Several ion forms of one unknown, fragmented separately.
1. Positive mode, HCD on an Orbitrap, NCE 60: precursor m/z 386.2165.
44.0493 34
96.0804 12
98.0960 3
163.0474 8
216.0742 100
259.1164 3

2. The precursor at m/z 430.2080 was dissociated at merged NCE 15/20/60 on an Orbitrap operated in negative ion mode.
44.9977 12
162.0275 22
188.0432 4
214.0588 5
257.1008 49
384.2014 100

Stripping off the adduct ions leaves 385.2092 from 386.2165 as [M+H]+; 385.2098 from 430.2080 as [M+HCOO]-.
Neutral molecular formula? C18H26F3N5O
Assign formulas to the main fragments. from the [M+HCOO]- precursor, 384.2014 C18H25F3N5O-, 257.1008 C11H12F3N4-, 214.0588 C9H7F3N3-, 188.0432 C7H5F3N3-
Structure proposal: c1nc(NC2CCN(CC(=O)N3CCCCCC3)CC2)cc(C(F)(F)F)n1
